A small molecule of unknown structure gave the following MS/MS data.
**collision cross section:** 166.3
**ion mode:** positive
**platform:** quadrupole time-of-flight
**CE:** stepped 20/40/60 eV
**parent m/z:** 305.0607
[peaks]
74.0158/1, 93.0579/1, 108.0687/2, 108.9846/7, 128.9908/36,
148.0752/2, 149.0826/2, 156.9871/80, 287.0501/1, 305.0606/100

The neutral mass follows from [M+H]+ as 305.0607 - 1.0073 = 304.0534 Da.
Accurate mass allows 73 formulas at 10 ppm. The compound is C14H10ClFN4O (+2.3 ppm, 11 rings plus double bonds).
Fragment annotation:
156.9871 C7H3ClFO+, loss of C7H8N4
128.9908 C6H3ClF+, loss of C8H8N4O
Interpreted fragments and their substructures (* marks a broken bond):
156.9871 *C(=O)c1cc(F)ccc1Cl
128.9908 *c1cc(F)ccc1Cl
Annotation: Cc1ccn2c(NC(=O)c3cc(F)ccc3Cl)nnc2c1, C14H10ClFN4O
